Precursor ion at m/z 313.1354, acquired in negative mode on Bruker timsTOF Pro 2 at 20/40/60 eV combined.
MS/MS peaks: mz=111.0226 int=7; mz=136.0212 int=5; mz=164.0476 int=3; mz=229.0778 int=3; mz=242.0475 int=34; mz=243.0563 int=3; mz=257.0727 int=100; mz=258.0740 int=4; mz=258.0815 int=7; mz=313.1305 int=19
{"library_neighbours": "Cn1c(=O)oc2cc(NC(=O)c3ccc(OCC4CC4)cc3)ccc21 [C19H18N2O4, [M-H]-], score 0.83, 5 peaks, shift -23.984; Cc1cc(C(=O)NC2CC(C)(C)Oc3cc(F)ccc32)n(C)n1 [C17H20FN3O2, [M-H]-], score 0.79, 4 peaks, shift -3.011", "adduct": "[M-H]-", "neutral_mass": "314.1431", "candidate_formulas": "C11H27N2O4PS (-0.8 ppm), C18H19FN2O2 (-1.2 ppm), C11H24FN2O5P (+6.3 ppm), C8H23ClN8OS (+7.2 ppm), C14H15FN8 (+7.3 ppm); 40 CHNOPSFCl formulas within 10 ppm", "formula": "C18H19FN2O2", "smiles": "Cc1cncc(C(=O)NC2CC(C)(C)Oc3cc(F)ccc32)c1", "name": "N-(7-fluoro-2,2-dimethyl-3,4-dihydro-2H-1-benzopyran-4-yl)-5-methylpyridine-3-carboxamide"}
